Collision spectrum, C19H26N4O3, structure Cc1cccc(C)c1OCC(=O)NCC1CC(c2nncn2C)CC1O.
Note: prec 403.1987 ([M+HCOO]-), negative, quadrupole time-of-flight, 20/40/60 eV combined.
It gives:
120.081[16][C8H10N-]  121.065[40][C8H9O-]  178.090[11]  299.187[27][C17H23N4O-]  357.193[100][C19H25N4O3-]
CCS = 193.2
